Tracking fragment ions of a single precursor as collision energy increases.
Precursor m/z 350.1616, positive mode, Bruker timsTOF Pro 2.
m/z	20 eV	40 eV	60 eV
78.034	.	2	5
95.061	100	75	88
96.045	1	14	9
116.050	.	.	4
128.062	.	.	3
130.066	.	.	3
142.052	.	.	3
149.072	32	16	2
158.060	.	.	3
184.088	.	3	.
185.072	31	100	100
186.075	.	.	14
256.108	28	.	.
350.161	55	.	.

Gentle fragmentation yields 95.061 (C5H7N2+) as the main ion, while stronger fragmentation makes 185.072 (C11H9N2O+) the main ion.
{"adduct": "[M+H]+", "formula": "C19H19N5O2", "name": "3-[(1-methyl-5-phenyl-1H-pyrazol-4-yl)formamido]-N-(pyridin-4-yl)propanamide", "smiles": "Cn1ncc(C(=O)NCCC(=O)Nc2ccncc2)c1-c1ccccc1"}
